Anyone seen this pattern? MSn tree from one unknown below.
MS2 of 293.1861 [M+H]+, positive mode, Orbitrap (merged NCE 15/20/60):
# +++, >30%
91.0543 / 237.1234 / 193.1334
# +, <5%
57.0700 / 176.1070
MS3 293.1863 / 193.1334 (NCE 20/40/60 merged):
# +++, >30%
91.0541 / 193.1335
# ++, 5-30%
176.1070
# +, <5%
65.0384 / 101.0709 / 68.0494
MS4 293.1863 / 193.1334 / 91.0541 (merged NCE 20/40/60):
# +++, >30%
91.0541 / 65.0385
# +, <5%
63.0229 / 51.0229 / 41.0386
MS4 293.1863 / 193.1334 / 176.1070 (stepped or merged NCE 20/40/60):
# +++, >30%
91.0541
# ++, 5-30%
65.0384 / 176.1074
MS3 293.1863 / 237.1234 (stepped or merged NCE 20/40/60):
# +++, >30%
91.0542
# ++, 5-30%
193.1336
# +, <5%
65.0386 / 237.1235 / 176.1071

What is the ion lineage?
C16H25N2O3+, minus C5H8O2 gives C11H17N2O+, minus C4H10N2O gives C7H7+
C16H25N2O3+, minus C5H8O2 gives C11H17N2O+, minus H3N gives C11H14NO+
C16H25N2O3+, minus C4H8 gives C12H17N2O3+
{"formula": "C16H24N2O3", "smiles": "CC(C)(C)OC(=O)N1CC(O)C(NCc2ccccc2)C1"}
